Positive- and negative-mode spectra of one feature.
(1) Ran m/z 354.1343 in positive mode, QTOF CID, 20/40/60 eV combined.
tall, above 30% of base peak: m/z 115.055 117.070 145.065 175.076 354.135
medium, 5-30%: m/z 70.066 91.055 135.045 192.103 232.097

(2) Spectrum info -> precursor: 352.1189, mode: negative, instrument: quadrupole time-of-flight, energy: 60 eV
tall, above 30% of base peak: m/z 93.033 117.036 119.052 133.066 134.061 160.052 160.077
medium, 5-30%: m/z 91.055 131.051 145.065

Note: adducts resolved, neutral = 353.1270 from 354.1343 as [M+H]+, 353.1262 from 352.1189 as [M-H]-.
{"formula": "C20H19NO5", "fragments": "from the [M+H]+ precursor, 175.076 C11H11O2+; 145.065 C10H9O+; 135.045 C8H7O2+; 117.070 C9H9+; 115.055 C9H7+", "smiles": "O=C(O)c1cccc(CC(=O)N2CCCC2c2ccc3c(c2)OCO3)c1"}
